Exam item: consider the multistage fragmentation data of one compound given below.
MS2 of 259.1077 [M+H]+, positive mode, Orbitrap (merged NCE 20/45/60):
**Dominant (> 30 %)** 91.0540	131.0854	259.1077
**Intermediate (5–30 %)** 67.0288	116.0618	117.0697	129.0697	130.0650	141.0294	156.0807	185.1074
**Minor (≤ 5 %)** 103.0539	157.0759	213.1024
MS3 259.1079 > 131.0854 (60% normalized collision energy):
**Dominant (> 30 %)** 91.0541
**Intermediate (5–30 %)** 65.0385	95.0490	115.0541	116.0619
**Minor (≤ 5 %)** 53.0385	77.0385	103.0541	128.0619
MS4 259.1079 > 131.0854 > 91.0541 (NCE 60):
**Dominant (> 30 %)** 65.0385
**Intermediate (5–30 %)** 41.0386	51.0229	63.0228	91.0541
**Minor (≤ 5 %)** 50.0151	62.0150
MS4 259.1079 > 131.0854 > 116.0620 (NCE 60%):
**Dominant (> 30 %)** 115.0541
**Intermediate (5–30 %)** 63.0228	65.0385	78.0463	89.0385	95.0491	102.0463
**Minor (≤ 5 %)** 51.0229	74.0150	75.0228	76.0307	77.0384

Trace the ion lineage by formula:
C14H15N2O3+ -(C4H4N2O3)-> C10H11+ -(C3H4)-> C7H7+
C14H15N2O3+ -(C4H4N2O3)-> C10H11+ -(CH3)-> C9H8+
FORMULA: C14H14N2O3
SMILES: O=C(O)c1coc(N2CCC(c3ccccc3)C2)n1
